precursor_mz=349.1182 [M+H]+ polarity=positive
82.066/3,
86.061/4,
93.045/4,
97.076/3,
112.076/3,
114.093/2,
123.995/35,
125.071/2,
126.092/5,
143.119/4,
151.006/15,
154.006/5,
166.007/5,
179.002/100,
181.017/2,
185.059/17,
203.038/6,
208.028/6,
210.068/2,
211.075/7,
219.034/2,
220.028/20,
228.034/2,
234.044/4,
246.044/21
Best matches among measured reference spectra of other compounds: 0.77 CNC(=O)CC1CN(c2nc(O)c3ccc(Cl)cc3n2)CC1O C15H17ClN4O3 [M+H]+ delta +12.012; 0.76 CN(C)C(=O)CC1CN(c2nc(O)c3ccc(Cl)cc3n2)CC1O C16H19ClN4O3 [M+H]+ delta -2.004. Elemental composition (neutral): C15H17ClN6O2. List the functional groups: amide; tertiary amine; benzene ring; morpholine; pyrrolidine; aryl chloride. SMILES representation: CN1CCOC2CN(C(=O)c3cc(Cl)ccc3-n3cnnn3)CC21. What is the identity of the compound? 1-{2-[(4aS,7aR)-4-methyl-octahydropyrrolo[3,4-b][1,4]oxazine-6-carbonyl]-4-chlorophenyl}-1H-1,2,3,4-tetrazole. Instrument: Bruker timsTOF Pro 2. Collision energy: 40 eV. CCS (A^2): 179.6.
